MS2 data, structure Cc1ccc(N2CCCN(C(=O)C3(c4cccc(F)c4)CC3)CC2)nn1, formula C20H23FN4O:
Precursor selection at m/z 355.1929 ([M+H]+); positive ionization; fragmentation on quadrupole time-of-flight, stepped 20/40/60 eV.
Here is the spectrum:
strong (>30%): 355.194 [C20H24FN4O+] 135.061 [C9H8F+]
medium (5-30%): 115.055 133.046 [C9H6F+] 109.046 [C7H6F+]
weak (<5%): 150.103
